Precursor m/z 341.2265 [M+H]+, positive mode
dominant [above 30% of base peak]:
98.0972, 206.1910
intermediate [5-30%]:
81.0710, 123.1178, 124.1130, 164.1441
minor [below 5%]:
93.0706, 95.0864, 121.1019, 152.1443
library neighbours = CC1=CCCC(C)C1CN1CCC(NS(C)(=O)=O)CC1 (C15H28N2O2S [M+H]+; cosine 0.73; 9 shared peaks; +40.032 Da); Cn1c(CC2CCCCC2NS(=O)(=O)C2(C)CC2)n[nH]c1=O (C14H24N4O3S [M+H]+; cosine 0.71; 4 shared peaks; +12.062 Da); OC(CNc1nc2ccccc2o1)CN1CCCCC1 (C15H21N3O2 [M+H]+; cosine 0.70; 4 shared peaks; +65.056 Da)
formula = C18H32N2O2S
fragments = 206.1910 C14H24N+, 164.1441 C11H18N+, 98.0972 C6H12N+
smiles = C1(C)CCC=C(C)C1CN1CCC(N2CCS(=O)(=O)CC2)CC1
instrument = Bruker timsTOF Pro 2
collision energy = 40 eV
ccs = 185.5
